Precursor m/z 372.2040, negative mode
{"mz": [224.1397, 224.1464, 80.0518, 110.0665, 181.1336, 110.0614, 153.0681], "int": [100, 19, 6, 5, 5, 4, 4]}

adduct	[M-H]-
formula	C19H27N5O3
precursor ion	C19H26N5O3-
groups	amide; urea; benzene ring; piperidine; pyrrolidine
smiles	NC(=O)Nc1ccc(CNC(=O)C2CCN(C(=O)N3CCCC3)CC2)cc1
instrument	Bruker timsTOF Pro 2
collision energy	40 eV
ccs	193.7
